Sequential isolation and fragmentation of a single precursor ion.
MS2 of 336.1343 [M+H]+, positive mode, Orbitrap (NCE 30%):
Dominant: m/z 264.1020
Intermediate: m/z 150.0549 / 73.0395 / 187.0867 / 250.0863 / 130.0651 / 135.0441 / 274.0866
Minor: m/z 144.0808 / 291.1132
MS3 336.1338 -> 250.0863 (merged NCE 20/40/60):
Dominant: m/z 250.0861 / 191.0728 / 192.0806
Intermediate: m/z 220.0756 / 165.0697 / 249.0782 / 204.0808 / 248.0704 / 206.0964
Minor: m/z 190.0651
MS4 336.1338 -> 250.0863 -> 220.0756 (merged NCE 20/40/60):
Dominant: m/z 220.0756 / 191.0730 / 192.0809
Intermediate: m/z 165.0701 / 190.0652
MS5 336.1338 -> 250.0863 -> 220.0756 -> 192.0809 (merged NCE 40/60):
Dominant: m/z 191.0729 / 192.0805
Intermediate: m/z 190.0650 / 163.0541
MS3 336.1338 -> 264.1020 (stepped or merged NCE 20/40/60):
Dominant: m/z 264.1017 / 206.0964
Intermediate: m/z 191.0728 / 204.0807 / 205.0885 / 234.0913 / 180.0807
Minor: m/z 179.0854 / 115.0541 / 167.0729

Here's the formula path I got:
C19H18N3O3+ -(C3H6N2O)-> C16H12NO2+ -(CH2O)-> C15H10NO+ -(CO)-> C14H10N+
C19H18N3O3+ -(C2H4N2O)-> C17H14NO2+
1. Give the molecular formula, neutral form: C19H17N3O3
2. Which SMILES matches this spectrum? c1cccc2c3c([nH]c12)C(c1ccc2c(c1)OCO2)NC(C(N)=O)C3
